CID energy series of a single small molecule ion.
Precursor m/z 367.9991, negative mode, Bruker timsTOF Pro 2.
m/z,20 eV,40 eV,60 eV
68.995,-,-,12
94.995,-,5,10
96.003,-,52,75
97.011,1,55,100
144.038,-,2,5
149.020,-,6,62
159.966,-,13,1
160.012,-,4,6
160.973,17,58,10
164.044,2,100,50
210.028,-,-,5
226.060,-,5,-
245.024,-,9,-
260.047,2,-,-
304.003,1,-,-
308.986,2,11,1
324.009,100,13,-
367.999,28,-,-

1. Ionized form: [M-H]-
2. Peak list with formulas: 324.009 C10H9F3N3O2S2-, 164.044 C5H5F3N3-, 160.973 C5H5O2S2-, 68.995 CF3-
3. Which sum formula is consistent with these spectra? C11H10F3N3O4S2
4. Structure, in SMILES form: Cc1sc(C(=O)O)cc1S(=O)(=O)Nc1cn(C)nc1C(F)(F)F
5. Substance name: 5-methyl-4-{[1-methyl-3-(trifluoromethyl)-1H-pyrazol-4-yl]sulfamoyl}thiophene-2-carboxylic acid
